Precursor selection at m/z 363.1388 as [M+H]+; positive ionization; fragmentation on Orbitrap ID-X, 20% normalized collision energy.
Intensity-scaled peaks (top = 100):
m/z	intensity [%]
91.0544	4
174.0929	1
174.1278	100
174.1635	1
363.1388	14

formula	C20H24Cl2N2
name	NAE-IN-M22
smiles	Clc1ccc(CCNC2CCN(Cc3ccccc3)CC2)c(Cl)c1
